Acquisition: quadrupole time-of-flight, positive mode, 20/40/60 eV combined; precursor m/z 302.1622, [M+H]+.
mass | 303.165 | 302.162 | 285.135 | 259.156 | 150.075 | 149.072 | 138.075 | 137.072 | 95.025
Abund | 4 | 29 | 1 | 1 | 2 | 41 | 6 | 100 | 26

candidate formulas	C7H21ClFN9O (+2.5 ppm), C14H24ClN3O2 (-2.6 ppm), C15H19N5O2 (+3.5 ppm), C10H25FN3O4P (-5.8 ppm), C20H19N3 (-9.9 ppm); 22 CHNOPSFCl formulas within 10 ppm
formula	C15H19N5O2
smiles	O=C(NCc1cc2n(n1)CCCO2)c1cnn(C2CCC2)c1
